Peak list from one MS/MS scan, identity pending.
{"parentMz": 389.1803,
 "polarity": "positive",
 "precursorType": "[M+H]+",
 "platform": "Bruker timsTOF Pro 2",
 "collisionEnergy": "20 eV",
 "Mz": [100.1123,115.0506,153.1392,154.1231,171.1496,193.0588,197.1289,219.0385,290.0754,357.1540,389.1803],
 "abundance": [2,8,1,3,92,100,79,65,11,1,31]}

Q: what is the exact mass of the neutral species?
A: 388.1722
Q: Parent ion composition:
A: C17H24F3N4O3+
Q: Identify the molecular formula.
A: C17H23F3N4O3
Q: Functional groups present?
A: amide; methoxy; urea; pyridine; trifluoromethyl
Q: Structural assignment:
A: C1CCCCC1NC(=O)CCNC(=O)Nc1cnc(C(F)(F)F)cc1OC
